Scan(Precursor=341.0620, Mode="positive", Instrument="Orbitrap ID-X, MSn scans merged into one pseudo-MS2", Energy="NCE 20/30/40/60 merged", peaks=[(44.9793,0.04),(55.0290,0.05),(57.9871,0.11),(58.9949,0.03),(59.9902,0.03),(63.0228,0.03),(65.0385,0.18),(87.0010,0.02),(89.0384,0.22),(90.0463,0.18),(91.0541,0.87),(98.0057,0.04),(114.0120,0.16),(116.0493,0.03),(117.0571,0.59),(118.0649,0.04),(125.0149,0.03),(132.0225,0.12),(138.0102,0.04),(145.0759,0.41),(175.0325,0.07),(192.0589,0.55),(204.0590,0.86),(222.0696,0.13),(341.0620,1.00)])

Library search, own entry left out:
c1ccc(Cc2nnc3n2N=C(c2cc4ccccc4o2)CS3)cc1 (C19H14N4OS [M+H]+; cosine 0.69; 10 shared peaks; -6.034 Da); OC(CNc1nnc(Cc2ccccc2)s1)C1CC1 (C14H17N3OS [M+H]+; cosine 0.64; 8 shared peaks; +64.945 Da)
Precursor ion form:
[M+H]+
Which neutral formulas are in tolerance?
C17H13ClN4S (-0.7 ppm), C12H16ClF2N2O3P (-2.3 ppm), C13H14FN4O2PS (-3.5 ppm); 59 CHNOPSFCl formulas within 5 ppm
Anyone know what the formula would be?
C17H13ClN4S
Exercise: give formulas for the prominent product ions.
192.0589 C9H10N3S+, 117.0571 C8H7N+, 91.0541 C7H7+, 90.0463 C7H6+, 89.0384 C7H5+
Which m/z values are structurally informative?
125.0149 = chlorobenzyl; 91.0541 = benzyl/tropylium
Sum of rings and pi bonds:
13
Best-matching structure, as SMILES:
Clc1ccc(C2=CSc3nnc(Cc4ccccc4)n3N2)cc1
